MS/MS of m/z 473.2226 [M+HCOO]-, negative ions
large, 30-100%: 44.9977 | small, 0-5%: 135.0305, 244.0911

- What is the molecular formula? C23H32N4O2S
- Which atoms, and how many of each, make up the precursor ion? C24H33N4O4S-
- Groups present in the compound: amide, methoxy, benzene ring, piperidine
- What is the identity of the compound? N-(3-METHOXYPROPYL)-1-(6-{[4-(PROPAN-2-YL)PHENYL]SULFANYL}PYRIDAZIN-3-YL)PIPERIDINE-4-CARBOXAMIDE
- What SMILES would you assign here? COCCCNC(=O)C1CCN(c2ccc(Sc3ccc(C(C)C)cc3)nn2)CC1
- Instrument: Orbitrap ID-X
- CE: NCE 15/20/60 merged
